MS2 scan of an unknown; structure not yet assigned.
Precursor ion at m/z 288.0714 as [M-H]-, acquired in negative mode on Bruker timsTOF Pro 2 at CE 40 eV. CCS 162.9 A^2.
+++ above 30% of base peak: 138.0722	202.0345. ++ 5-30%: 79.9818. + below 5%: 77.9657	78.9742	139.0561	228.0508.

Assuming [M-H]-, subtracting the adduct gives 288.0714 + 1.0073 = 289.0787 Da for the neutral.
formula_candidates=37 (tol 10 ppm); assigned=C12H16FNO4S; error=+0.9 ppm; rdbe=5
Fragment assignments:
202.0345 C8H9FNO2S-, loss of C4H6O2
79.9818 H2NO2S-, loss of C12H13FO2
78.9742 HNO2S-, loss of C12H14FO2
The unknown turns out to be (3R)-3-(4-fluoro-3,5-dimethylbenzenesulfonamido)butanoic acid; its formula is C12H16FNO4S and its SMILES is OC(=O)CC(C)NS(=O)(=O)c1cc(C)c(F)c(C)c1.
FYI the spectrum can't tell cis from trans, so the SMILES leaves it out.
